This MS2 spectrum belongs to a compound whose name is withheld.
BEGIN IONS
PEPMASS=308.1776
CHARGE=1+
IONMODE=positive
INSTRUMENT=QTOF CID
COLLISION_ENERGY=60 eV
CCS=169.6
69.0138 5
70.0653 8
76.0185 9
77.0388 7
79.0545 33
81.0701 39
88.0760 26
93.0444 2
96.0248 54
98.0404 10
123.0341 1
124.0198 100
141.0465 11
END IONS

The [M+H]+ assignment implies a neutral mass of 308.1776 - 1.0073 = 307.1703 Da.
Searched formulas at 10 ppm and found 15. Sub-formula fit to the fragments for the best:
C9H22FN9S +0.1 ppm, 64%
C16H22FN3O2 +2.3 ppm, 100%
C11H23ClFN7 +5.1 ppm, 76%
C19H21N3O +6.1 ppm, 77%
C9H19F2N9O +7.4 ppm, 64%
Under C16H22FN3O2, m/z 96.0248 reads as C5H3FN+; under C19H21N3O it has no valid formula.
Formula C16H22FN3O2 matches the most product ion signal (+2.3 ppm, 7 rings plus double bonds).
Explaining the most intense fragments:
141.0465 C6H6FN2O+, loss of C10H17NO
124.0198 C6H3FNO+, loss of C10H20N2O
98.0404 C5H5FN+, loss of C11H18N2O2
96.0248 C5H3FN+, loss of C11H20N2O2
88.0760 C4H10NO+, loss of C12H13FN2O
81.0701 C6H9+, loss of C10H14FN3O2
79.0545 C6H7+, loss of C10H16FN3O2
Substructures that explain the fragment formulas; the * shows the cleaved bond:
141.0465 *NC(=O)c1ccncc1F
124.0198 *C(=O)c1ccncc1F
98.0404 *c1ccncc1F
96.0248 *c1ccncc1F
The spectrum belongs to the C16H22FN3O2 compound O=C(NCC1(N2CCOCC2)CCCC1)c1ccncc1F.
